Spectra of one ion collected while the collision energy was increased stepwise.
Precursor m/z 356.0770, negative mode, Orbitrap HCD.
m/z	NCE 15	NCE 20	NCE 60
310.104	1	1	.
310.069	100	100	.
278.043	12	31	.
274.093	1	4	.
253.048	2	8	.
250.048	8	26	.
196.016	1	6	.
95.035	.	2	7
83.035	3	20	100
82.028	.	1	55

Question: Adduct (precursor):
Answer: [M+HCOO]-
Question: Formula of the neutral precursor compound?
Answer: C12H14ClN5O3
Question: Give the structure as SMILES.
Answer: COc1cc(CNc2ncn[nH]2)cc(Cl)c1OCC(N)=O
